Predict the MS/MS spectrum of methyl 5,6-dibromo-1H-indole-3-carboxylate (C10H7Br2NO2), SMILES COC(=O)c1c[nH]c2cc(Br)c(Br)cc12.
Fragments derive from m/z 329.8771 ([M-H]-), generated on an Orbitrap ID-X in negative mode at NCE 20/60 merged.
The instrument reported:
- 78.918 [93] [Br-]
- 270.864 [24] [C8H3Br2N-]
- 297.851 [2] [C9H2Br2NO-]
- 329.877 [100] [C10H6Br2NO2-]
